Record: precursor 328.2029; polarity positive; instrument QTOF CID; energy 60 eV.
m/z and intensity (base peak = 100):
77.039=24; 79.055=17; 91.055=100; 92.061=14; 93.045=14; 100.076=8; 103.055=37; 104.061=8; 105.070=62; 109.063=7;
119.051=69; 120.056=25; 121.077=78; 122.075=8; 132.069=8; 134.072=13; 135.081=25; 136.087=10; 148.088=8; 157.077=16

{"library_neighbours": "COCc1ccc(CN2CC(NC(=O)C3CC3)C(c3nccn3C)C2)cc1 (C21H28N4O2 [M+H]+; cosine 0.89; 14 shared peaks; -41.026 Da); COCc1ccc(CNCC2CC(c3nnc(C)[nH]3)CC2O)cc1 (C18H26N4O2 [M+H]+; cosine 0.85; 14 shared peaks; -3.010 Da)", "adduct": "[M+H]+", "neutral_mass": "327.1947", "formula": "C19H25N3O2", "fragments": "121.077 C7H9N2+, 119.051 C8H7O+, 91.055 C7H7+", "groups": "alcohol; methoxy; benzene ring; pyridine; piperidine", "smiles": "COCc1ccc(CNc2cccnc2N2CCC(O)CC2)cc1", "name": "1-[3-({[4-(methoxymethyl)phenyl]methyl}amino)pyridin-2-yl]piperidin-4-ol"}
